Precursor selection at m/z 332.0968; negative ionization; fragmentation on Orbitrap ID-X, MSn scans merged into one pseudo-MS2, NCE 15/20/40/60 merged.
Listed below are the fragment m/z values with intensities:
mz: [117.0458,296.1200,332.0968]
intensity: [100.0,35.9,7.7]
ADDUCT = [M+Cl]-
CANDIDATE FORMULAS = C17H16FN3O (-1.1 ppm), C19H20ClN (-3.5 ppm), C10H13F2N9 (+4.0 ppm); 15 CHNOPSFCl formulas within 5 ppm
FORMULA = C17H16FN3O
FRAGMENTS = 296.1200 C17H15FN3O-; 117.0458 C7H5N2-
RDBE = 11
GROUPS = amide, benzene ring, pyrazole, aryl fluoride
SMILES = CC(Cn1ncc2ccccc21)C(=O)Nc1ccc(F)cc1
